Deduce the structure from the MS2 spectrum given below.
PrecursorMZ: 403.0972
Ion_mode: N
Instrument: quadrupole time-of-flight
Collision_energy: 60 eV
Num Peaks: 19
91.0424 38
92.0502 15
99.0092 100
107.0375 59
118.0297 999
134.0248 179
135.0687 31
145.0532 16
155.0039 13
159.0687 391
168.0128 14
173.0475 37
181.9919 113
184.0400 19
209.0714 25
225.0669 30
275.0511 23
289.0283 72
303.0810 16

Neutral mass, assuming [M-H]-: 403.0972 + 1.0073 = 404.1045 Da.
Formula: C19H20N2O6S, +0.7 ppm, RDBE 11 (one of 205 candidates at 10 ppm).
Peak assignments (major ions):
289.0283 C13H9N2O4S-, loss of C6H10O2
181.9919 C7H4NO3S-, loss of C12H15NO3
159.0687 C10H9NO-, loss of C9H10NO5S
118.0297 C7H4NO-, loss of C12H15NO5S
107.0375 C6H5NO-, loss of C13H14NO5S
99.0092 C4H3O3-, loss of C15H16N2O3S
91.0424 C6H5N-, loss of C13H14NO6S
Which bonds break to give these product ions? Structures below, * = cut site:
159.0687 *c1ccc(N2CC(*)CC2=O)cc1
107.0375 *Nc1cccc(O*)c1
99.0092 *C(=O)CC(*)C(=O)O
91.0424 *Nc1cccc(*)c1
The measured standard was 1-{4-[(3-ethoxyphenyl)sulfamoyl]phenyl}-5-oxopyrrolidine-3-carboxylic acid (C19H20N2O6S), SMILES CCOc1cccc(NS(=O)(=O)c2ccc(N3CC(C(=O)O)CC3=O)cc2)c1.
